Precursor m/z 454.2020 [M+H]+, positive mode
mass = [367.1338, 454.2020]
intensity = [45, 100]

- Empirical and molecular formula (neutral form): C22H27N7O2S
- What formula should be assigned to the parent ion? C22H28N7O2S+
- Which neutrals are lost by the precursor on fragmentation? C4H9NO (morpholine) to 367.1338
- Determine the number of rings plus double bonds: 13
- Chemotaxonomic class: 2,3,5-trisubstituted thiophenes
- Which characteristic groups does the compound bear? lactam, tertiary amine, morpholine, thiophene, pyrazole, pyrimidine
- Structure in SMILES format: Cn1nccc1Nc1nccc(-c2cc3c(s2)C(C)(C)N(CCN2CCOCC2)C3=O)n1
- Instrument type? Orbitrap ID-X
- CE: 20% (normalized)
